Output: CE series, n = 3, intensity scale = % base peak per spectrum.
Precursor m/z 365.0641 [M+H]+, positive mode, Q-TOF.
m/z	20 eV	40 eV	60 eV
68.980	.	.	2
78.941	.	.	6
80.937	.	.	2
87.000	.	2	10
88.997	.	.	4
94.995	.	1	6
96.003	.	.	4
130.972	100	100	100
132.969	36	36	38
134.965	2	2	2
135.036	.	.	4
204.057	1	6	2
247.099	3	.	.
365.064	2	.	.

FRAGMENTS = 130.972 C5H4ClS+
FORMULA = C16H14ClFN4OS
SMILES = Cc1nc(C(=O)N(C)Cc2ccc(Cl)s2)nn1-c1ccc(F)cc1
